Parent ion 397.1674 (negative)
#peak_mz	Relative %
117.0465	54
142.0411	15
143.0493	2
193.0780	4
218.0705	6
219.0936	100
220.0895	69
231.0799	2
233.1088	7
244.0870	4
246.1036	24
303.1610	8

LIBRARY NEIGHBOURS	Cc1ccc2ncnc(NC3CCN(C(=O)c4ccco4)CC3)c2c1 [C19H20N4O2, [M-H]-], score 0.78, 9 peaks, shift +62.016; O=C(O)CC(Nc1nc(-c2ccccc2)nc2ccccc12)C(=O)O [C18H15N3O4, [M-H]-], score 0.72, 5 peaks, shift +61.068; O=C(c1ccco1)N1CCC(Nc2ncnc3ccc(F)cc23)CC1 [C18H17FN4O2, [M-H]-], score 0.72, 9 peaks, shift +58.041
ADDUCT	[M-H]-
CANDIDATE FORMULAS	C24H22N4O2 (+1.0 ppm), C16H26N6O4S (+2.6 ppm), C15H28ClF5N2O2 (-3.2 ppm), C11H24F2N10O2S (-6.5 ppm), C18H26F4O5 (+7.6 ppm); 105 CHNOPSFCl formulas within 10 ppm
FORMULA	C24H22N4O2
FRAGMENTS	220.0895 C14H10N3-; 219.0936 C15H11N2-; 117.0465 C7H5N2-
GROUPS	amide, benzene ring, piperidine, furan, pyrimidine
SMILES	O=C(c1ccco1)N1CCC(Nc2nc(-c3ccccc3)nc3ccccc23)CC1
INSTRUMENT	Bruker timsTOF Pro 2
COLLISION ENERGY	60 eV
CCS	205.5
